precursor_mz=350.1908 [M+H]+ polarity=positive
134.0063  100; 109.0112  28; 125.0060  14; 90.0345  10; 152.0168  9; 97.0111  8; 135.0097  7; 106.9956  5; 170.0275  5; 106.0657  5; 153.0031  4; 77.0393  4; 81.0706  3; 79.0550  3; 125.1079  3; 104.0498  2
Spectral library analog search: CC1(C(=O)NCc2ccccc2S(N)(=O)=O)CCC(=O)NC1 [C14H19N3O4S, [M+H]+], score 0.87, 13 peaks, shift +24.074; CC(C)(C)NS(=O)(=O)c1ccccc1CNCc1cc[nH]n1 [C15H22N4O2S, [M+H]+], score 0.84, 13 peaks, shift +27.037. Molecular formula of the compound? C18H27N3O2S. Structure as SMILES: N(C(C)(C)C)S(=O)(=O)c1ccccc1CNC1CCCC(C#N)C1. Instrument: Bruker timsTOF Pro 2. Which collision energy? 60 eV. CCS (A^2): 186.1.
